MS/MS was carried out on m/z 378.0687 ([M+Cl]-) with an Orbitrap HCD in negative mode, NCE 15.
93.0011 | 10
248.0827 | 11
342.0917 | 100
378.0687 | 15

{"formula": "C17H17N3O3S", "precursor_ion": "C17H17ClN3O3S-", "groups": "amide; sulfone; benzene ring; imidazole", "smiles": "CS(=O)(=O)CC(=O)NCc1ccc(-n2cnc3ccccc32)cc1"}
